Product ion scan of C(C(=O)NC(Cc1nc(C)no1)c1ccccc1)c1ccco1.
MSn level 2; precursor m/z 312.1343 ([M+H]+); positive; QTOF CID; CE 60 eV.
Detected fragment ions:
103.055	100
77.039	29
106.066	27
131.050	23
79.055	15
91.055	11
81.034	11
130.066	8
83.025	5
128.050	4
119.050	3
118.065	2
